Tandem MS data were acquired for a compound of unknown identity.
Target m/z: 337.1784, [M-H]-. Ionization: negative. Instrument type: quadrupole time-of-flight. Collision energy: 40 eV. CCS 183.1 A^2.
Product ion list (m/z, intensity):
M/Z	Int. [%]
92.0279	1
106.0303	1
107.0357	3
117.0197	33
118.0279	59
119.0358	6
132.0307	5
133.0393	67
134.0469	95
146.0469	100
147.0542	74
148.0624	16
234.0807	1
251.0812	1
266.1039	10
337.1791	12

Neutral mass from [M-H]-: 337.1784 + 1.0073 = 338.1857 Da.
Of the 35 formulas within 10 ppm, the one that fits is C18H22N6O (+0.5 ppm, RDBE 11).
My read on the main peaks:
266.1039 C14H12N5O-, loss of pyrrolidine (C4H9N)
148.0624 C6H6N5-, loss of C12H15NO
146.0469 C6H4N5-, loss of C12H17NO
134.0469 C5H4N5-, loss of C13H17NO; deprotonated adenine
117.0197 C5HN4-, loss of C13H20N2O
Annotated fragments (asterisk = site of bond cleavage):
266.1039 *C(CNc1ncnc2nc[nH]c12)c1ccccc1OC
148.0624 *CNc1ncnc2nc[nH]c12
146.0469 *CNc1ncnc2nc[nH]c12
134.0469 *Nc1ncnc2nc[nH]c12
These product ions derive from COc1ccccc1C(CNc1ncnc2nc[nH]c12)N1CCCC1, molecular formula C18H22N6O.
